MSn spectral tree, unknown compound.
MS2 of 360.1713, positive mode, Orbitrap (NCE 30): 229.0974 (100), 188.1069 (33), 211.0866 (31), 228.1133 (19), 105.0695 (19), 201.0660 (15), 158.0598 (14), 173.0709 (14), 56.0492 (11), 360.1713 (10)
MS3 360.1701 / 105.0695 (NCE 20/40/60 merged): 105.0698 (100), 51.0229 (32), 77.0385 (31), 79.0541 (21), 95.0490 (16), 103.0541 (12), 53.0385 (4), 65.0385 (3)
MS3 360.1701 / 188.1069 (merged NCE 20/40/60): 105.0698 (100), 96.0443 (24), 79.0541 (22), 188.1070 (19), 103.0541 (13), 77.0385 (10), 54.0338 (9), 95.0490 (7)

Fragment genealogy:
C22H22N3O2+, minus C14H13N3O2 gives C8H9+
C22H22N3O2+, minus C10H8N2O gives C12H14NO+
Adduct	[M+H]+
Formula	C22H21N3O2
Smiles	Cc1ccccc1CC(=O)N1CC(n2nc(-c3ccccc3)ccc2=O)C1
